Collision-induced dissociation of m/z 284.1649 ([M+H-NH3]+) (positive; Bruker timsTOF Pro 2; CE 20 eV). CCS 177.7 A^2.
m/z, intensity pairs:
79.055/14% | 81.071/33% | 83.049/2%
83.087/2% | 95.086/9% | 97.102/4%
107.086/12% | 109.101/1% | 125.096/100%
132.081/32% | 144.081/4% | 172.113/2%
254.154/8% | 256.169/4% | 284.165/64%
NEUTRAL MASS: 300.1838
CANDIDATE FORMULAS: C11H24N8S (-1.0 ppm), C18H24N2O2 (+1.3 ppm), C16H23F3N2 (+9.5 ppm); 17 CHNOPSFCl formulas within 10 ppm
FORMULA: C18H24N2O2
FRAGMENTS: 254.154 C17H20NO+; 132.081 C9H10N+; 125.096 C8H13O+; 107.086 C8H11+; 97.102 C7H13+; 95.086 C7H11+; 81.071 C6H9+; 79.055 C6H7+
SMILES: NC1c2ccccc2CC1NC(=O)C1(C2CC2)CCOCC1
